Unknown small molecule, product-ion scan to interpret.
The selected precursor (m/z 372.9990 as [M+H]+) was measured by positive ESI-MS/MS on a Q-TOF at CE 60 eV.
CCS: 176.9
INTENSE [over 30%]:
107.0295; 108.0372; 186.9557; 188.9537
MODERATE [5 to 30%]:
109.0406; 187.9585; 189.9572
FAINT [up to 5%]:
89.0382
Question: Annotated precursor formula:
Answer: C17H11BrFN2O2+
Question: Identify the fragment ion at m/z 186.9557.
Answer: C7H5BrF+
Question: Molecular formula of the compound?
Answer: C17H10BrFN2O2
Question: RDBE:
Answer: 13
Question: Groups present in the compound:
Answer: benzene ring, furan, pyrimidine, aryl fluoride, aryl bromide
Question: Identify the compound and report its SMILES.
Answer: O=c1c2oc3ccccc3c2ncn1Cc1ccc(Br)cc1F
